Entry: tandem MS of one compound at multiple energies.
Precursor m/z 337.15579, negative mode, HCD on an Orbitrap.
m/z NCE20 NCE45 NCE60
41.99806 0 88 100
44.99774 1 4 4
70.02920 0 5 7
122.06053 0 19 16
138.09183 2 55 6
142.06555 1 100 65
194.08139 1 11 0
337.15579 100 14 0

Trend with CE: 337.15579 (C20H21N2O3-) dominant early, 41.99806 (CNO-) dominant late.
Q: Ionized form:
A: [M-H]-
Q: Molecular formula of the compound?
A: C20H22N2O3
Q: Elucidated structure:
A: O=C(O)C12CCC(C(=O)NCCc3cnc4ccccc4c3)(CC1)C2
